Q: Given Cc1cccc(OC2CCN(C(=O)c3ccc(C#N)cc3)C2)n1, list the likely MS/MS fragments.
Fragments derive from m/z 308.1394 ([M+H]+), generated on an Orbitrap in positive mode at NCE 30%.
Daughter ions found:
above 30% of base peak:
130.029 [C8H4NO+] 110.060 [C6H8NO+]
5-30%:
199.087 [C12H11N2O+]
below 5%:
308.139 [C18H18N3O2+] 162.091 [C10H12NO+]
